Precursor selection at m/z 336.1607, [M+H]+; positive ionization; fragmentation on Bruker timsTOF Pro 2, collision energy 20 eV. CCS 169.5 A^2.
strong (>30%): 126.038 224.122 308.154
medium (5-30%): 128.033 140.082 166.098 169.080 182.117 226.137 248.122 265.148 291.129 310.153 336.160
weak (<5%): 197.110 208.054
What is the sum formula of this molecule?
C14H21N7OS
Resolved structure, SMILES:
CCc1nc(CN2CCCN(C(=O)Cn3cnnn3)CC2)cs1
